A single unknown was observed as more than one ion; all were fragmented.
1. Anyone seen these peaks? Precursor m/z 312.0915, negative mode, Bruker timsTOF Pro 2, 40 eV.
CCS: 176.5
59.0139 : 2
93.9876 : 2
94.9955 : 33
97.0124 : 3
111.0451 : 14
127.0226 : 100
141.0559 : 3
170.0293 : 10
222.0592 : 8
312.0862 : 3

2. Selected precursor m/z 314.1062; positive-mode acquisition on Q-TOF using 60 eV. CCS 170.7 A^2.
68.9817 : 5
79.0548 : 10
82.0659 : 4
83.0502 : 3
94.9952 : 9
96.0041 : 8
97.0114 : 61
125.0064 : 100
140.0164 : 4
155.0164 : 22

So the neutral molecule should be 313.0988 from 312.0915 as [M-H]-, 313.0989 from 314.1062 as [M+H]+.
Question: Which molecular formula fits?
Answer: C14H19NO5S
Question: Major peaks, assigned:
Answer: from the [M-H]- precursor, 222.0592 C11H12NO2S-; 170.0293 C7H8NO2S-; 127.0226 C6H7OS-; 111.0451 C6H7O2-; 94.9955 C5H3S-
Question: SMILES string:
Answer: COCc1csc(C(=O)NC2(CC(=O)O)CCOCC2)c1
